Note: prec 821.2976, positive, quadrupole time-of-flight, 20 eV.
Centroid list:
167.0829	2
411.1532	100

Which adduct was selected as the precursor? [2M+H]+
Exact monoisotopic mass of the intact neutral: 410.1453
The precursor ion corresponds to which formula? C40H43F6N4O8+
MS2 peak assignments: 411.1532 C20H22F3N2O4+
Which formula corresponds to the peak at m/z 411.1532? C20H22F3N2O4+
Give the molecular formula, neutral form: C20H21F3N2O4
Calculate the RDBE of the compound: 10
Anyone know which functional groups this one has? amide; benzene ring; pyridine; trifluoromethyl
Output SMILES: O=C(CCc1ccc(=O)[nH]c1)NC1(c2cccc(OC(F)(F)F)c2)CCOCC1
